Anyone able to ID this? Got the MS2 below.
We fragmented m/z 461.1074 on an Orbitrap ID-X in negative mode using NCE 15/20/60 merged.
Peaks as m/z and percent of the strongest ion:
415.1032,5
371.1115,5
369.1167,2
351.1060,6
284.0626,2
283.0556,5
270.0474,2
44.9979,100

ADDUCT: [M+HCOO]-
FORMULA: C20H15F3N4O3
NAME: Trovafloxacin
SMILES: NC1C2CN(c3nc4c(cc3F)c(=O)c(C(=O)O)cn4-c3ccc(F)cc3F)CC12
